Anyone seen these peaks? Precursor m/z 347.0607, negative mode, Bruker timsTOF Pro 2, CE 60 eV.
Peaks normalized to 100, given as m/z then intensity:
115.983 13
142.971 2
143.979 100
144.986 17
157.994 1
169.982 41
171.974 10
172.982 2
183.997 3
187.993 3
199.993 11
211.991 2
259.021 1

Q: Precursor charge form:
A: [M-H]-
Q: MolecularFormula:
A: C17H14ClFN2O3
Q: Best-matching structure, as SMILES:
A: c1(C2C(=O)NCCN2C(=O)c2cc(F)c(O)c(Cl)c2)ccccc1
